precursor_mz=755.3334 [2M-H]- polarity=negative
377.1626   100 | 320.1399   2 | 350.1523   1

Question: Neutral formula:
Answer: C21H22N4O3
Question: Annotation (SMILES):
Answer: c1cc(O)cc(CN2CCN(C(=O)c3cccc(-c4nnc(C)o4)c3)CC2)c1
Question: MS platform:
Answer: Bruker timsTOF Pro 2
Question: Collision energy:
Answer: 60 eV
Question: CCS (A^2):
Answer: 267.0
